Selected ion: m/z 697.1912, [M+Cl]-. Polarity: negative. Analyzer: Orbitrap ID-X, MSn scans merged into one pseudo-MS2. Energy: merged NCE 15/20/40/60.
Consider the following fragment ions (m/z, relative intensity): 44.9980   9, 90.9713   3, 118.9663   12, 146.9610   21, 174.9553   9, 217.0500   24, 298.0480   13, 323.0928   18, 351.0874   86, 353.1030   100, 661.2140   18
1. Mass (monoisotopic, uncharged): 662.2211
2. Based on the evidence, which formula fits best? C32H38O15
3. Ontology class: Phenylpropanoids and polyketides / Flavonoids
4. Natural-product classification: Shikimates and Phenylpropanoids / Flavonoids / Flavonols
5. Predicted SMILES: CC(C)=CCc1c(OC2OC(CO)C(O)C(O)C2O)cc(O)c2c(=O)c(OC3OC(C)C(O)C(O)C3O)c(-c3ccc(O)cc3)oc12
6. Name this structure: Epimedoside A
7. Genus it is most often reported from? Epimedium
